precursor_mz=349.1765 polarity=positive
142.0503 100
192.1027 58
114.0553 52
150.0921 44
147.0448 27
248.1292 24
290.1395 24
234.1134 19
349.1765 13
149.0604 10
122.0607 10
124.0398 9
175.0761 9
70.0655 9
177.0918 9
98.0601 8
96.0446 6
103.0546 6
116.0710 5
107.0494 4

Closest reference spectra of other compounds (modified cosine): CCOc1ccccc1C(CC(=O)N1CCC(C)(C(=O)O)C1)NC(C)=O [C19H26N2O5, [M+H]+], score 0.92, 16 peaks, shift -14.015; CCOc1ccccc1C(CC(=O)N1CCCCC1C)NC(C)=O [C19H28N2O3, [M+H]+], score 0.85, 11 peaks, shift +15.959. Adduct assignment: [M+H]+. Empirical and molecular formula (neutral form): C18H24N2O5. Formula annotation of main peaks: 192.1027 C11H14NO2+; 150.0921 C9H12NO+; 147.0448 C9H7O2+; 142.0503 C6H8NO3+; 114.0553 C5H8NO2+. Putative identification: 1-[3-acetamido-3-(2-ethoxyphenyl)propanoyl]pyrrolidine-3-carboxylic acid. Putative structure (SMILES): OC(=O)C1CCN(C(=O)CC(NC(C)=O)c2ccccc2OCC)C1. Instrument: Bruker timsTOF Pro 2. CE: stepped 20/40/60 eV. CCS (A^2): 183.9.
